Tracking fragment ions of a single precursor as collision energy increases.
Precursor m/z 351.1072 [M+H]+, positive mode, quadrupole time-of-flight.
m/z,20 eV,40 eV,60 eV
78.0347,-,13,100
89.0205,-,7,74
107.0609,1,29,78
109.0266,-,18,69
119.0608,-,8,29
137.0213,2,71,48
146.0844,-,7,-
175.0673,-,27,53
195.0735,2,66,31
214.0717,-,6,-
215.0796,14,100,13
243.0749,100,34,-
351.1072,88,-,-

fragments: 243.0749 C11H10F3N2O+; 215.0796 C10H10F3N2+; 119.0608 C7H7N2+; 109.0266 C4H4F3+; 107.0609 C6H7N2+; 89.0205 C4H3F2+
formula: C16H13F3N4O2
smiles: N1(c2ccccn2)CCC(c2nc(-c3ccco3)no2)(C(F)(F)F)C1
